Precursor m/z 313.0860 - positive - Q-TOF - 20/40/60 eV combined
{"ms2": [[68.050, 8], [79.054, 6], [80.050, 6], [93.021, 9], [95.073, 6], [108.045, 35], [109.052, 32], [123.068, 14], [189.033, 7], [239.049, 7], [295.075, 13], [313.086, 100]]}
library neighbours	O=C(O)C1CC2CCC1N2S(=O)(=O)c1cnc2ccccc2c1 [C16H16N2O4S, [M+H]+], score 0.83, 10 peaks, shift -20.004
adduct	[M+H]+
formula	C13H16N2O5S
smiles	COc1cncc(S(=O)(=O)N2C3CCC2C(C(=O)O)C3)c1
